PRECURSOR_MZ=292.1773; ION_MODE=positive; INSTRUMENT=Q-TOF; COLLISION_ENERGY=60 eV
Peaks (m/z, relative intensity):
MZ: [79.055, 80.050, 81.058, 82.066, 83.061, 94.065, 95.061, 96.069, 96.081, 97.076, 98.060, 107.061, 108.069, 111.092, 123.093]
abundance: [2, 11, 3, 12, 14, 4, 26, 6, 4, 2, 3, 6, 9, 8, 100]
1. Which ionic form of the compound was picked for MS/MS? [M+H]+
2. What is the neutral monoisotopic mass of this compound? 291.1695
3. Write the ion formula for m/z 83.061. C4H7N2+
4. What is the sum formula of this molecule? C14H21N5O2
5. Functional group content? tertiary amine, morpholine, pyrazole
6. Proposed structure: Cn1cc(CN2CCOCC2c2nc(C)no2)c(CC)n1
